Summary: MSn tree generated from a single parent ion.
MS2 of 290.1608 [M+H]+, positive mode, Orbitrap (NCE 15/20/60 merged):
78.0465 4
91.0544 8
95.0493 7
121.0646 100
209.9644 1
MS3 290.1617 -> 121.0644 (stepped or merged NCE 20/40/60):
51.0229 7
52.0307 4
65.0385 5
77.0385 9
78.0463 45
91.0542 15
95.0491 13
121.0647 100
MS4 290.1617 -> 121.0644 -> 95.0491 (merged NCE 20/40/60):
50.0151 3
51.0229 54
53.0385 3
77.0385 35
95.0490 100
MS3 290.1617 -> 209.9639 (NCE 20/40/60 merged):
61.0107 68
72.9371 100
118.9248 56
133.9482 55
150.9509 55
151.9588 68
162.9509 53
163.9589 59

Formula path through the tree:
C14H20N5O2+ -(C6H11N5O)-> C8H9O+ -(C2H2)-> C6H7O+
Formula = C14H19N5O2
Smiles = COc1ccc(Cn2nnnc2N2CCCOCC2)cc1
